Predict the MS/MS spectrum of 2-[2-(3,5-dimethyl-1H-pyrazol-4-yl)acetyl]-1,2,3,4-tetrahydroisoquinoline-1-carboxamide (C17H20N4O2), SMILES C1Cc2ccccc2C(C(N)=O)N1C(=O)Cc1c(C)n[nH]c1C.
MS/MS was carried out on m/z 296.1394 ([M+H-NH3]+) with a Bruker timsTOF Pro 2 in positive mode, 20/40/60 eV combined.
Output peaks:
    Peak m/z         Int.          ion
======================================
     105.070            5        C8H9+
     109.077           15      C6H9N2+
     117.058            9       C8H7N+
     132.081          100      C9H10N+
     268.145           10   C16H18N3O+
Ion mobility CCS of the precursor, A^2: 165.8
